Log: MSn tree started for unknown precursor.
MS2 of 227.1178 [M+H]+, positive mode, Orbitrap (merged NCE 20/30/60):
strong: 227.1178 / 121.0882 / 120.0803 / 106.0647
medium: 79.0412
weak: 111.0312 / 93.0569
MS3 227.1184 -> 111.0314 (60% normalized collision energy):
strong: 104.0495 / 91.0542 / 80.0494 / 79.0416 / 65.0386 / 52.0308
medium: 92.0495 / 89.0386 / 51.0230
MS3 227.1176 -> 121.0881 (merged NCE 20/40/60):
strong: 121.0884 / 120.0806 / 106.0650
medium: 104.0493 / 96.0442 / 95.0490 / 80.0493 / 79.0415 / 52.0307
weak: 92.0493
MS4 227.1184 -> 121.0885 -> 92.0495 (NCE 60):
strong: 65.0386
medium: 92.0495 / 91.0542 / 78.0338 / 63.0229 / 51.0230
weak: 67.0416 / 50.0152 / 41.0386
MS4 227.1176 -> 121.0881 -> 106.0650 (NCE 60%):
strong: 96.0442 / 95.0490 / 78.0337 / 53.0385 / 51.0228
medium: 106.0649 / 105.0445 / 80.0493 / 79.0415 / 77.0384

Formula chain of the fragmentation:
C14H15N2O+ -(C6H4NO)-> C8H11N+ -(C2H5)-> C6H6N+
C14H15N2O+ -(C6H4NO)-> C8H11N+ -(CH3)-> C7H8N+
Which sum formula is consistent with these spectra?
C14H14N2O
Inferred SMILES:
CC(C)(C(=O)c1cccnc1)c1cccnc1
Putative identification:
metyrapone
